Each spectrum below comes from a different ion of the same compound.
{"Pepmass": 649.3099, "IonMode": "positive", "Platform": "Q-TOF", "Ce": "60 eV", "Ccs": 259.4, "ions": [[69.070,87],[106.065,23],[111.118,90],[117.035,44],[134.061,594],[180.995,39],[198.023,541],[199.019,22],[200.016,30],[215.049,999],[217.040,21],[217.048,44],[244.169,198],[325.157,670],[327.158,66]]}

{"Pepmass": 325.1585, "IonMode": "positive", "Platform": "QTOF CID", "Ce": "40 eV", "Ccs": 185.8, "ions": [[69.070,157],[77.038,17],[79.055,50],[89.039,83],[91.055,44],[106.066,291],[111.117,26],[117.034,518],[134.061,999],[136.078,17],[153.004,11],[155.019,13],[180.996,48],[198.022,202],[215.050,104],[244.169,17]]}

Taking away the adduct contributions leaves 324.1513 from 649.3099 as [2M+H]+; 324.1512 from 325.1585 as [M+H]+.
FORMULA: C16H24N2O3S
FRAGMENTS: from the [M+H]+ precursor, 198.022 C8H8NO3S+; 134.061 C8H8NO+; 117.034 C8H5O+; 106.066 C7H8N+; 69.070 C5H9+
SMILES: Cc1ccc(S(N)(=O)=O)c(C(=O)NC2CCC(C)(C)CC2)c1
